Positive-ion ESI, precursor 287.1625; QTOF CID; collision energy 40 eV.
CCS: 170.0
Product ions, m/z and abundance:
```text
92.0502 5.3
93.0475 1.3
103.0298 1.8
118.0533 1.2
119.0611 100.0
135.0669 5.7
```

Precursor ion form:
[M+H]+
Elemental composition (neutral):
C14H18N6O
Compound:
4-{[(2S,4R)-4-methoxy-2-(1H-1,2,4-triazol-5-yl)pyrrolidin-1-yl]methyl}-1-methyl-1H-pyrrole-2-carbonitrile
Which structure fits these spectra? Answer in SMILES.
COC1CC(c2ncn[nH]2)N(Cc2cc(C#N)n(C)c2)C1
